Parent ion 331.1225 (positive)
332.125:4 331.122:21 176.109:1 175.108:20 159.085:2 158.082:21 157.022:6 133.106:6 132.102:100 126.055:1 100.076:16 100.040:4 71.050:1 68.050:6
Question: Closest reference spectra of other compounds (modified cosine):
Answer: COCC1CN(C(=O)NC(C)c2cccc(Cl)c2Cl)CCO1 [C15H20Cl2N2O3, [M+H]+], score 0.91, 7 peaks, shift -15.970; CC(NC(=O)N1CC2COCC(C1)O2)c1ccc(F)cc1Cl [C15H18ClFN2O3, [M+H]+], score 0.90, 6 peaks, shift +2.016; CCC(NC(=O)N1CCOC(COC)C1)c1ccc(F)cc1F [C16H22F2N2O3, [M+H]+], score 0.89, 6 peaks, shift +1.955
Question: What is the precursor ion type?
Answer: [M+H]+
Question: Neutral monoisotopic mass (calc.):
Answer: 330.1146
Question: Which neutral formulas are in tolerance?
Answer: C15H20ClFN2O3 (+1.7 ppm), C14H23N2O3PS (-4.5 ppm), C8H17ClF2N8O2 (+6.4 ppm); 64 CHNOPSFCl formulas within 10 ppm
Question: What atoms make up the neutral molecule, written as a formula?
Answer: C15H20ClFN2O3
Question: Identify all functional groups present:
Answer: methoxy; urea; benzene ring; pyrrolidine; aryl fluoride; aryl chloride
Question: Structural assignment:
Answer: C(=O)(NC(C)c1c(F)cccc1Cl)N1CC(OC)C(OC)C1
Question: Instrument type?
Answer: Bruker timsTOF Pro 2
Question: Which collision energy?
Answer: 20 eV
Question: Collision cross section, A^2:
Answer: 173.7
